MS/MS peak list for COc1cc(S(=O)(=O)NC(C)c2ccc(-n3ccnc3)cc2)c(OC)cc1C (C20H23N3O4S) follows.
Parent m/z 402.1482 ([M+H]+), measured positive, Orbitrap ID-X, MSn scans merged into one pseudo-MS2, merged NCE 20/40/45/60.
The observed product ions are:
42.034   0.127, 91.054   0.217, 104.049   0.141, 117.057   0.065, 118.065   0.264, 144.068   0.101, 145.076   0.637, 171.092   0.156, 172.087   0.858, 186.103   1.000, 372.101   0.086, 402.148   0.487
